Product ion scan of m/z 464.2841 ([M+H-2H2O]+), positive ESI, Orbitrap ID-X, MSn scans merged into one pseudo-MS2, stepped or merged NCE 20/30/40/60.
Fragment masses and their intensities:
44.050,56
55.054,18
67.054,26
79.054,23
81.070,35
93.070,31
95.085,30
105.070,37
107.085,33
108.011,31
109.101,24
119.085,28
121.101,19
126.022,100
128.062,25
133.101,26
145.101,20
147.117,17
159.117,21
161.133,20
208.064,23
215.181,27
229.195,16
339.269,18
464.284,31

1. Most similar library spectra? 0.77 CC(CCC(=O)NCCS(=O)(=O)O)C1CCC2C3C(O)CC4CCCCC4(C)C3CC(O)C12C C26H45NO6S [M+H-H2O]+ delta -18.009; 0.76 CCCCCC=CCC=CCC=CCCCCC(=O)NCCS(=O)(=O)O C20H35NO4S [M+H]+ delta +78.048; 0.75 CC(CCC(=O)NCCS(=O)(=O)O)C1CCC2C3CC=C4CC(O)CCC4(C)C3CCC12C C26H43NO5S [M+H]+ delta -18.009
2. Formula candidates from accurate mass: C25H35F2N9 (-0.8 ppm), C22H42ClN9S (+1.4 ppm), C26H45NO6S (+2.4 ppm), C26H46ClN3O2S (-4.0 ppm); 53 CHNOPSFCl formulas within 5 ppm
3. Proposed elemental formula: C26H45NO6S
4. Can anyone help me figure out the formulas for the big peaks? 126.022 C2H8NO3S+, 108.011 C2H6NO2S+, 107.085 C8H11+, 105.070 C8H9+, 95.085 C7H11+, 93.070 C7H9+, 81.070 C6H9+, 44.050 C2H6N+
5. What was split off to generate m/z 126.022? C24H34O
6. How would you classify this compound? Steroids and steroid derivatives / Bile acids, alcohols and derivatives
7. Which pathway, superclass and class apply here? Terpenoids / Steroids
8. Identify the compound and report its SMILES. CC(CCC(=O)NCCS(=O)(=O)O)C1CCC2C3CCC4CC(O)CCC4(C)C3CC(O)C12C
9. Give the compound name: Taurodeoxycholic acid
10. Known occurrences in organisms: Homo sapiens
